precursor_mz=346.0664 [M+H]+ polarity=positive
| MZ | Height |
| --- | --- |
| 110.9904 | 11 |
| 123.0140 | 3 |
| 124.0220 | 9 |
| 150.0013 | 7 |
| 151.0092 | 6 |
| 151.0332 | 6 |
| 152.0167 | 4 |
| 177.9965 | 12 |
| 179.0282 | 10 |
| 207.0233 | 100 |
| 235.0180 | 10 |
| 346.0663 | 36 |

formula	C16H12FN3O3S
fragments	235.0180 C10H7N2O3S+, 152.0167 C7H6NOS+, 151.0092 C7H5NOS+, 150.0013 C7H4NOS+, 124.0220 C6H6NS+
smiles	O=C(CNC(=O)c1cnc(-c2ccco2)s1)Nc1ccc(F)cc1
instrument	Bruker timsTOF Pro 2
collision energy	stepped 20/40/60 eV
ccs	187.2
